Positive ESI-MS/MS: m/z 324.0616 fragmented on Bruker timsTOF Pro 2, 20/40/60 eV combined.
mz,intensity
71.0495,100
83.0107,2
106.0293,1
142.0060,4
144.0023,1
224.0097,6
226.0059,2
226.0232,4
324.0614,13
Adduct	[M+H]+
Candidate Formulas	C7H19FN3O4PS2 (+1.4 ppm), C13H13ClF3NO3 (+2.2 ppm), C11H10ClF4N5 (-5.5 ppm), C9H14N3O8P (+7.7 ppm); 82 CHNOPSFCl formulas within 10 ppm
Formula	C13H13ClF3NO3
Name	N-[3-chloro-4-(2,2,2-trifluoroethoxy)phenyl]oxolane-2-carboxamide
Smiles	O=C(Nc1ccc(OCC(F)(F)F)c(Cl)c1)C1CCCO1
